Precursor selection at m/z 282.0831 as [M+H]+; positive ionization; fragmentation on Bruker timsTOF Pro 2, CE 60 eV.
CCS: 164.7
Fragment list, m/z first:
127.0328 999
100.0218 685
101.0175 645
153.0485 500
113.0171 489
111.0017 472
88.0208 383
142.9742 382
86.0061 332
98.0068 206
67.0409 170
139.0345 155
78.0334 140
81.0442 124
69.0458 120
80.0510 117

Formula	C11H15N5S2
Groups	aniline nitrogen, piperazine, thiazole
Smiles	CCc1nsc(N2CCN(c3nccs3)CC2)n1
